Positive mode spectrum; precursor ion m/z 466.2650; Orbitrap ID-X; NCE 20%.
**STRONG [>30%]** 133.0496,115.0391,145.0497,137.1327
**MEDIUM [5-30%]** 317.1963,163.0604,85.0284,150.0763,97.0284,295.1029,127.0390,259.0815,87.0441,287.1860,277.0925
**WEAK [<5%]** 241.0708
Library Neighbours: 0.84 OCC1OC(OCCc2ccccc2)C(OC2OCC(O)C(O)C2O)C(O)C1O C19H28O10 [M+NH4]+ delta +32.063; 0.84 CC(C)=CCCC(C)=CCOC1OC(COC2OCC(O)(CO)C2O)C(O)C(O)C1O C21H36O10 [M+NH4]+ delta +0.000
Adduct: [M+NH4]+
Neutral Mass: 448.2308
Candidate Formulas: C21H36O10 (+0.7 ppm), C20H40ClF2O4P (-2.0 ppm), C20H37ClF4N2S (+2.1 ppm); 72 CHNOPSFCl formulas within 5 ppm
Formula: C21H36O10
Class: Terpene glycosides
Smiles: CC1(C)C2CCC(COC3OC(COC4OCC(O)(CO)C4O)C(O)C(O)C3O)C1C2
